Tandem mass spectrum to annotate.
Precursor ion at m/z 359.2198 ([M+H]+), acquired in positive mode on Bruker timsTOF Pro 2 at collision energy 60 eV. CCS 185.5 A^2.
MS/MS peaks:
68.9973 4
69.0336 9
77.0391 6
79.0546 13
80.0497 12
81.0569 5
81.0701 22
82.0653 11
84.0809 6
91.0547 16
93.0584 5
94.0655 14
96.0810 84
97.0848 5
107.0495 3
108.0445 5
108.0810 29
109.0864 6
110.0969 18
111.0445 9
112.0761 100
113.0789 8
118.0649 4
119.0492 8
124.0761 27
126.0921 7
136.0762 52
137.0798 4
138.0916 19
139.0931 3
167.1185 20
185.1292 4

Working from [M+H]+: M = 359.2198 - 1.0073 = 358.2125 Da.
40 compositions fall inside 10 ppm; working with C18H26N6O2 (+2.2 ppm; RDBE 9).
Diagnostic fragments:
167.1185 C9H15N2O+, loss of C9H12N4O
138.0916 C8H12NO+, loss of C10H15N5O
136.0762 C8H10NO+, loss of C10H17N5O
124.0761 C7H10NO+, loss of C11H17N5O
112.0761 C6H10NO+, loss of C12H17N5O
110.0969 C7H12N+, loss of C11H15N5O2
108.0810 C7H10N+, loss of C11H17N5O2
96.0810 C6H10N+, loss of C12H17N5O2
81.0701 C6H9+, loss of C12H18N6O2
The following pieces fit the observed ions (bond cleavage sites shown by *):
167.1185 *CN1CCCC(*)(CC(=O)NC)C1
124.0761 *CN1CCCC(O)(C*)C1
Annotation: n1nnc(CN2CCCC(O)(CC(=O)NC)C2)n1-c1c(C)cccc1C, C18H26N6O2
